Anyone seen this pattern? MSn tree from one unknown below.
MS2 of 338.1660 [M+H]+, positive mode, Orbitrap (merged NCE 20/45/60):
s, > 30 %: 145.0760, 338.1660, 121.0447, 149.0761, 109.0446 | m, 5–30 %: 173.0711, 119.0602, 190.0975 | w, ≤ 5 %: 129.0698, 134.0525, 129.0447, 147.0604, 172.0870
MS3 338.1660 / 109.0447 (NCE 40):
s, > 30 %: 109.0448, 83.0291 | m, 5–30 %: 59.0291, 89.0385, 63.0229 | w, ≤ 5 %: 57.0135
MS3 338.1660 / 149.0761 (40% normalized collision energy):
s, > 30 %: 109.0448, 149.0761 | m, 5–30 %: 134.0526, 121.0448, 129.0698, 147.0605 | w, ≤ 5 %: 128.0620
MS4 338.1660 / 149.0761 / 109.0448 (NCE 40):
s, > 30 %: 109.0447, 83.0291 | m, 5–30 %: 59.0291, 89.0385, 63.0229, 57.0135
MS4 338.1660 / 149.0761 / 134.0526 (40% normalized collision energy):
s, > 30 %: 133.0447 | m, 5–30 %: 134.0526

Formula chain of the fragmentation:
C20H21FN3O+, minus C13H15N3O gives C7H6F+
C20H21FN3O+, minus C10H11N3O gives C10H10F+, minus C3H4 gives C7H6F+
C20H21FN3O+, minus C10H11N3O gives C10H10F+, minus CH3 gives C9H7F+
1. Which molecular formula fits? C20H20FN3O
2. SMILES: Cc1cccn2c(CC(=O)NCC3(c4ccc(F)cc4)CC3)cnc12
